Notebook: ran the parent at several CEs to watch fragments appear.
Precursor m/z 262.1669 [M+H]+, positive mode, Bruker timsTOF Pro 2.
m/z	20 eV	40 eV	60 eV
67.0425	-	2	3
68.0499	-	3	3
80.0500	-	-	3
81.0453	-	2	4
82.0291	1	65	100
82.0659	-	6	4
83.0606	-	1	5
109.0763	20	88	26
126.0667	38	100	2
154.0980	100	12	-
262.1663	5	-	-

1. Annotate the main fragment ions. 154.0980 C7H12N3O+, 126.0667 C5H8N3O+, 109.0763 C6H9N2+
2. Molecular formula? C13H19N5O
3. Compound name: 6-ethoxy-N-methyl-N-[1-(1-methyl-1H-pyrazol-4-yl)ethyl]pyrimidin-4-amine
4. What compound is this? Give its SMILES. CCOc1cc(N(C)C(C)c2cnn(C)c2)ncn1
